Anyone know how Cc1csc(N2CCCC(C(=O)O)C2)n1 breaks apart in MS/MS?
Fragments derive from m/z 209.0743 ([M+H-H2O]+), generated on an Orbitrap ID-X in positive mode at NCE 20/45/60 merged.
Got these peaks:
- abundant, over 30%: 209.0742 [C10H13N2OS+]
- less abundant, 5 to 30%: 116.0160 67.0538 [C5H7+] 139.0320 [C6H7N2S+] 113.0289 191.0633 [C10H11N2S+] 153.0475 [C7H9N2S+] 94.0647 [C6H8N+]
- low abundance, up to 5%: 53.0383 [C4H5+] 42.0337 [C2H4N+] 73.0102 65.0382 [C5H5+]
